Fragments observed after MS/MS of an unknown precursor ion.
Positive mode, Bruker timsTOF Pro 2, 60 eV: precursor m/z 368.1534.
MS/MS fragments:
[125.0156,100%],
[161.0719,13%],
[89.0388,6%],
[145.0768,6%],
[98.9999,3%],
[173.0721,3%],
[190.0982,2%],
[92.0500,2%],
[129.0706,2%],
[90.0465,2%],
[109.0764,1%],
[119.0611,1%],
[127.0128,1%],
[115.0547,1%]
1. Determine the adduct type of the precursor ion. [M+H]+
2. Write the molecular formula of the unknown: C21H22ClN3O
3. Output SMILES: Cc1cccn2c(=O)cc(CNC(c3ccc(Cl)cc3)C3CCC3)nc12
4. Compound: 2-({[(4-chlorophenyl)(cyclobutyl)methyl]amino}methyl)-9-methyl-4H-pyrido[1,2-a]pyrimidin-4-one
